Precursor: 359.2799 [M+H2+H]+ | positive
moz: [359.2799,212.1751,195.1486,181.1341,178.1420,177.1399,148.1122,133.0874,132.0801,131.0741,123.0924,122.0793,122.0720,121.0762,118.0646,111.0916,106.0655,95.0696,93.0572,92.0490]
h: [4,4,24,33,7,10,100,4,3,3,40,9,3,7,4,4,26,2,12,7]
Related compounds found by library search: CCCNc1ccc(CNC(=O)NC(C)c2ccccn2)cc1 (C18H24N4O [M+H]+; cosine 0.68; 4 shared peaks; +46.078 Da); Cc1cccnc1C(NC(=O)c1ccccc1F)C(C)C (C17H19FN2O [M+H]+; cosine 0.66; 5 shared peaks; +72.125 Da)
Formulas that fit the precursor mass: C21H40S2 (-0.5 ppm), C21H32N4O (-1.8 ppm), C13H34ClFN8 (-2.6 ppm), C15H34F2N4O3 (-8.2 ppm), C24H36S (+9.0 ppm); 17 CHNOPSFCl formulas within 10 ppm
Provide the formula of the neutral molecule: C21H32N4O
Give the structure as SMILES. Cc1nn(C)c(C)c1C1OCCC1CNC(CC(C)C)c1ccccn1
Instrument: Bruker timsTOF Pro 2
CE: 40 eV
CCS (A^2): 189.3
